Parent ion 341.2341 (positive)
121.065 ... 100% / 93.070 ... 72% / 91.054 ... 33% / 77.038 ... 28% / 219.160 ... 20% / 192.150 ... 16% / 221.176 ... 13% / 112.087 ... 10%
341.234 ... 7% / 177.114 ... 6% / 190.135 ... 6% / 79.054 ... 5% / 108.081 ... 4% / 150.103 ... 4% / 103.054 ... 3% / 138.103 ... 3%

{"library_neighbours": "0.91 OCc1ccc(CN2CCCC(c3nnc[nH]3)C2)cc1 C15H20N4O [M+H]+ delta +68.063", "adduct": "[M+H]+", "formula": "C20H28N4O", "fragments": "221.176 C12H21N4+; 219.160 C12H19N4+; 192.150 C11H18N3+; 121.065 C8H9O+; 112.087 C5H10N3+; 93.070 C7H9+; 91.054 C7H7+; 77.038 C6H5+", "name": "(4-{[(3R,4R)-3-cyclopropyl-4-[3-(propan-2-yl)-1H-1,2,4-triazol-5-yl]pyrrolidin-1-yl]methyl}phenyl)methanol", "smiles": "c1cc(CO)ccc1CN1CC(c2nc(C(C)C)n[nH]2)C(C2CC2)C1", "instrument": "Bruker timsTOF Pro 2", "collision_energy": "40 eV", "ccs": "187.6"}
